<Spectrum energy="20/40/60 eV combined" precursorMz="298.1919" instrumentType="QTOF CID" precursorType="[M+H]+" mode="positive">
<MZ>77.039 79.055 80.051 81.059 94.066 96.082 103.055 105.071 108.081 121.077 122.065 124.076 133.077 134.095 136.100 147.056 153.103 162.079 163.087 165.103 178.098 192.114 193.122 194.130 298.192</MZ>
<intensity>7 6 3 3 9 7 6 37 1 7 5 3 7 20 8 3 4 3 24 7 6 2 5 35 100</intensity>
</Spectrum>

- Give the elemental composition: C18H23N3O
- Groups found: amide; benzene ring; pyrimidine
- Structure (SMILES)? Cc1ncc(C(=O)N(C)C(C)c2ccccc2)c(C(C)C)n1
